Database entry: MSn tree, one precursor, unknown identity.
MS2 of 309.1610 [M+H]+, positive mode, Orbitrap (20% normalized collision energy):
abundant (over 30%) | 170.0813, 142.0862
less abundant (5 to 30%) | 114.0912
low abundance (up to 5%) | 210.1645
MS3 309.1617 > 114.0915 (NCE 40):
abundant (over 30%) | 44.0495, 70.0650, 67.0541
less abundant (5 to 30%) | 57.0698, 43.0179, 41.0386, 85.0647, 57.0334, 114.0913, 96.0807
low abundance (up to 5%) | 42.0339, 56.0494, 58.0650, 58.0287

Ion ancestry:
C16H22FN2O3+ -(C10H10FNO2)-> C6H12NO+
Molecular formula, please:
C16H21FN2O3
Any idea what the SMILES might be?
Cc1ccc(CNC(=O)CN2CCCCC(O)C2=O)cc1F
